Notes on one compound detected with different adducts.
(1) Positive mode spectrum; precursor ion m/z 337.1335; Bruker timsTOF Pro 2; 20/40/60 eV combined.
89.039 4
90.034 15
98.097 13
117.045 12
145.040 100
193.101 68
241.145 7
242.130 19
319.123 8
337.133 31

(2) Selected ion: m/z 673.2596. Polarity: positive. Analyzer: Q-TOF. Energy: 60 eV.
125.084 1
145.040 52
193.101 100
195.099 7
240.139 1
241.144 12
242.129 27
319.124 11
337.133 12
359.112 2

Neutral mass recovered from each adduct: 336.1262 from 337.1335 as [M+H]+, 336.1262 from 673.2596 as [2M+H]+.
- Which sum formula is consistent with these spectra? C15H20N4O3S
- Assign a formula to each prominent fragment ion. from the [2M+H]+ precursor, 337.133 C15H21N4O3S+; 242.129 C14H16N3O+; 241.144 C14H17N4+; 145.040 C8H5N2O+
- In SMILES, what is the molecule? CS(=O)(=O)NCC1CCCCN1C(=O)c1n[nH]c2ccccc12
